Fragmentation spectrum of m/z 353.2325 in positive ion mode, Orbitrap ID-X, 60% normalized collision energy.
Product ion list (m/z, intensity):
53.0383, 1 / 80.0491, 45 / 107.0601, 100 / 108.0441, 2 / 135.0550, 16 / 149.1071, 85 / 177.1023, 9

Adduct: [M+H]+
Formula: C21H28N4O
Smiles: CCCn1ncc(C(=O)NCC2CCN(c3ccccc3)C2)c1C1CC1
